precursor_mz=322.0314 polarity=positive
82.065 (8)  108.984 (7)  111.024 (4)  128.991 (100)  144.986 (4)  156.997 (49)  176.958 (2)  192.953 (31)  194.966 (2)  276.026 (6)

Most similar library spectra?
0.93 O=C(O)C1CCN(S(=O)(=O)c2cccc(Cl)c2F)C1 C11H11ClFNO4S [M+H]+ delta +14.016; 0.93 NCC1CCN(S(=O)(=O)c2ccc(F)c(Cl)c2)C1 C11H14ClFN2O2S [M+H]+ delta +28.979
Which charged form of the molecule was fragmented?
[M+H]+
Identify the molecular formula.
C12H13ClFNO4S
Looking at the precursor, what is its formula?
C12H14ClFNO4S+
What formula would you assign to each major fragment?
276.026 C11H12ClFNO2S+; 192.953 C6H3ClFO2S+; 128.991 C6H3ClF+; 108.984 C6H2Cl+; 82.065 C5H8N+
IHD?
6
Can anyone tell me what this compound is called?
1-(2-chloro-5-fluorobenzenesulfonyl)-3-methylpyrrolidine-3-carboxylic acid
Structure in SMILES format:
CC1(C(=O)O)CCN(S(=O)(=O)c2cc(F)ccc2Cl)C1
Which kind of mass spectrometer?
Bruker timsTOF Pro 2
Collision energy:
40 eV
CCS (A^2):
159.8
